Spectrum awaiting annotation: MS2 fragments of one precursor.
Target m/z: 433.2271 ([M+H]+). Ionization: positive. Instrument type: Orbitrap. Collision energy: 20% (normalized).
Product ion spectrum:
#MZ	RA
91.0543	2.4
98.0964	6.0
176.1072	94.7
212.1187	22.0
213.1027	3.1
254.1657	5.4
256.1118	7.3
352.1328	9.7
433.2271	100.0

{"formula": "C22H32N4O3S", "smiles": "Cc1nn(Cc2ccc(C(=O)NC(C)C)cc2)c(C)c1S(=O)(=O)N1CCC(C)CC1", "name": "4-({3,5-DIMETHYL-4-[(4-METHYLPIPERIDIN-1-YL)SULFONYL]-1H-PYRAZOL-1-YL}METHYL)-N-(PROPAN-2-YL)BENZAMIDE"}
